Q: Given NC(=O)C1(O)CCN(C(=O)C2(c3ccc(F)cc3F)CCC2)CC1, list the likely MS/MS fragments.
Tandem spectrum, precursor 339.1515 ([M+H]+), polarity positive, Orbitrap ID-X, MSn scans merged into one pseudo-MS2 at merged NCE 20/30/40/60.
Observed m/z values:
(57.014 m/z, 94)
(101.020 m/z, 123)
(107.029 m/z, 82) <C7H4F+>
(127.035 m/z, 982) <C7H5F2+>
(127.087 m/z, 140) <C6H11N2O+>
(139.035 m/z, 175) <C8H5F2+>
(167.067 m/z, 1000) <C10H9F2+>
(339.151 m/z, 112) <C17H21F2N2O3+>
